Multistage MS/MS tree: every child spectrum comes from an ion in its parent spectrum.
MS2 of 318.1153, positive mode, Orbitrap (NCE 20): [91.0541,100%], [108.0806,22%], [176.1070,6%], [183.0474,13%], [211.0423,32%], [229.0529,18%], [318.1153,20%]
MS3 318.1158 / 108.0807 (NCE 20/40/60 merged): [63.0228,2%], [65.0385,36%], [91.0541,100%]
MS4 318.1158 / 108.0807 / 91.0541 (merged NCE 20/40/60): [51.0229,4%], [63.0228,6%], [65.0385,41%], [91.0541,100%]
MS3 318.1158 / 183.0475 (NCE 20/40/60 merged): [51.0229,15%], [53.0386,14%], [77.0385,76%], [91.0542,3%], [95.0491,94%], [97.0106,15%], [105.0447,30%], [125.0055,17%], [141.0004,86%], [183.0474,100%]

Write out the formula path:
C17H20NO3S+, minus C10H10O3S gives C7H10N+, minus H3N gives C7H7+
C17H20NO3S+, minus C8H9NO gives C9H11O2S+
1. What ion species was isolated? [M+H]+
2. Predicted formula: C17H19NO3S
3. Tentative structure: O=C(CCCS(=O)(=O)c1ccccc1)NCc1ccccc1
